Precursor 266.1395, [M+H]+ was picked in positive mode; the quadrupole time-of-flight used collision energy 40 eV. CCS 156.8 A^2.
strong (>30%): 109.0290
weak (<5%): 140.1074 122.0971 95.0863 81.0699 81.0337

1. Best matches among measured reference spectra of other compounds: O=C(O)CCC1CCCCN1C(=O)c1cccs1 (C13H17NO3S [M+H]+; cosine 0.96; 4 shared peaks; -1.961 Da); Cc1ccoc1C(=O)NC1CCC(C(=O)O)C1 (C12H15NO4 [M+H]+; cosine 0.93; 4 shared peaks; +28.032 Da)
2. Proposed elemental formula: C14H19NO4
3. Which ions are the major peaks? 109.0290 C6H5O2+, 81.0337 C5H5O+
4. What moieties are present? carboxylic acid, amide, piperidine, furan
5. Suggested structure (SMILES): Cc1ccoc1C(=O)N1CCCCC1CCC(=O)O
6. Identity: 3-[1-(3-methylfuran-2-carbonyl)piperidin-2-yl]propanoic acid
